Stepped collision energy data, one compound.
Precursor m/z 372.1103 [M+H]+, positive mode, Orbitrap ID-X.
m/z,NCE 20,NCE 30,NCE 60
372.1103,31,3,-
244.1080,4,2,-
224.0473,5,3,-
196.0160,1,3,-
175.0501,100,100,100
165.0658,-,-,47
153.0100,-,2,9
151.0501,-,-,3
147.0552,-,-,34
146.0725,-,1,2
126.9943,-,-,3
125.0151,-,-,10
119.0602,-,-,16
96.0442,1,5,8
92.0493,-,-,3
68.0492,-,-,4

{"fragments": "175.0501 C9H7N2O2+; 147.0552 C8H7N2O+; 119.0602 C7H7N2+", "formula": "C19H18ClN3O3", "smiles": "C1CC(Oc2ccccc2Cl)CN1C(=O)c1ccc2c(c1)[nH]c(=O)n2C", "name": "5-[3-(2-chlorophenoxy)pyrrolidine-1-carbonyl]-1-methyl-2,3-dihydro-1H-1,3-benzodiazol-2-one"}
